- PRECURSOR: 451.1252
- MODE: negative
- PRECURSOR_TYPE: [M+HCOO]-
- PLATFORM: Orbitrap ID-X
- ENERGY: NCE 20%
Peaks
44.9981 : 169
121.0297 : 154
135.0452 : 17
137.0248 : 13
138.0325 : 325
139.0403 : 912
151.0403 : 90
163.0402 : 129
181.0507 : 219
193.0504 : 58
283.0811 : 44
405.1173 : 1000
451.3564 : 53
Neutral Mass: 406.1264
Precursor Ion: C21H23O11-
Fragments: 181.0507 C9H9O4-, 139.0403 C7H7O3-, 138.0325 C7H6O3-
Formula: C20H22O9
Smiles: O=C(OCC1OC(Oc2ccc(O)cc2CO)C(O)C(O)C1O)c1ccccc1
Name: Nigracin
Reported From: Itoa orientalis
